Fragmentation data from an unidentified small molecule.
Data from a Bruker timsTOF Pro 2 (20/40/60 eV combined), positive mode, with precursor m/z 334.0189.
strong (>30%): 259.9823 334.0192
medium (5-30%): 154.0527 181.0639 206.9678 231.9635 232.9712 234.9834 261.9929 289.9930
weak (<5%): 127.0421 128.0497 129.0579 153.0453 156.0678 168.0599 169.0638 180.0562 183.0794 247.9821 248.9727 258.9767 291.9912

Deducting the [M+H]+ adduct from the precursor gives 334.0189 - 1.0073 = 333.0116 Da.
Allowing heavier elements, C14H12BrN3O2 fits at +1.0 ppm (RDBE 10).
Fragment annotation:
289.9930 C12H9BrN3O+, loss of C2H4O
259.9823 C11H7BrN3+, loss of C3H6O2 (methyl acetate or propionic acid)
232.9712 C10H6BrN2+, loss of C4H7NO2
206.9678 C9H6BrN+, loss of C5H7N2O2
154.0527 C10H6N2+, loss of C4H7BrNO2
Annotation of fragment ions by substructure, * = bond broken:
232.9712 *c1c(C#N)cnc2c(Br)cccc12
206.9678 *c1cnc2c(Br)cccc2c1*
154.0527 *c1c(C#N)cnc2c(*)cccc12
Annotation: N#Cc1cnc2c(Br)cccc2c1N1CC(O)C(O)C1, C14H12BrN3O2
